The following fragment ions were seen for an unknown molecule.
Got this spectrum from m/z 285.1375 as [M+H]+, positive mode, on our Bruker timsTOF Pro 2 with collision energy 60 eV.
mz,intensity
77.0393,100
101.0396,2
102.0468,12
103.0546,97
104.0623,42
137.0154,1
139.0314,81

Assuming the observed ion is [M+H]+, M is 285.1375 - 1.0073 = 284.1302 Da.
For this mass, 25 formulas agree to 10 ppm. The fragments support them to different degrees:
C12H20N4O2S -1.7 ppm, 100%
C14H21ClN2O2 +3.8 ppm, 99%
C20H16N2 -4.0 ppm, 100%
C13H21N2O3P +4.4 ppm, 100%
C8H16N10S +7.8 ppm, 100%
Coverage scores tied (C14H21ClN2O2, C20H16N2); formula set to C14H21ClN2O2 (+3.8 ppm, RDBE 5).
What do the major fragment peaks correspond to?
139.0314 C8H8Cl+, loss of C6H14N2O2
104.0623 C8H8+, loss of C6H14ClN2O2
103.0546 C8H7+, loss of C6H15ClN2O2
102.0468 C8H6+, loss of C6H16ClN2O2
77.0393 C6H5+, loss of C8H17ClN2O2; phenyl
Cleaved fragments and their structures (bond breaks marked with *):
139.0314 *Cc1ccc(C)c(Cl)c1
104.0623 *Cc1ccc(C)c(*)c1
103.0546 *Cc1ccc(C)c(*)c1
102.0468 *Cc1ccc(C)c(*)c1
The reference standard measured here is 2-{[(3-chloro-4-methylphenyl)methyl](2-methoxyethyl)amino}propanamide, C14H21ClN2O2, COCCN(Cc1ccc(C)c(Cl)c1)C(C)C(N)=O.
